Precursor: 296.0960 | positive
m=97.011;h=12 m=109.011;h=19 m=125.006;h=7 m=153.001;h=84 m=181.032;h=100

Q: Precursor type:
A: [M+H]+
Q: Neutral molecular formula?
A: C14H17NO4S
Q: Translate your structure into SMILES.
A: C(=O)(NC1CC(C(=O)O)C1)c1ccccc1S(=O)CC
Q: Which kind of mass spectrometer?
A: Bruker timsTOF Pro 2
Q: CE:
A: stepped 20/40/60 eV
Q: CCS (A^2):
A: 163.9
